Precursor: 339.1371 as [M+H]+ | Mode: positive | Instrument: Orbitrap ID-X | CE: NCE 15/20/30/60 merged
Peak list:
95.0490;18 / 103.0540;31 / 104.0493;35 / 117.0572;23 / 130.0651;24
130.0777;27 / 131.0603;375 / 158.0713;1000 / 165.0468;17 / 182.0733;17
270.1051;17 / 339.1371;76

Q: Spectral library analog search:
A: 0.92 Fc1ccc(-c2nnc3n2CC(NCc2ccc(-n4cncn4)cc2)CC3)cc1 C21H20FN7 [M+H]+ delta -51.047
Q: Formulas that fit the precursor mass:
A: C19H19ClN4 (0.0 ppm), C10H21F3N2O7 (-0.8 ppm), C16H19F5O2 (-2.1 ppm), C9H22N8O2S2 (-2.6 ppm), C9H19FN8O3S (+4.0 ppm); 34 CHNOPSFCl formulas within 5 ppm
Q: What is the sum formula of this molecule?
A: C19H19ClN4
Q: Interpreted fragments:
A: 158.0713 C9H8N3+; 104.0493 C7H6N+; 103.0540 C8H7+
Q: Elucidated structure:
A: Clc1cccc(C2(CNC(c3ccccc3)c3ncn[nH]3)CC2)c1
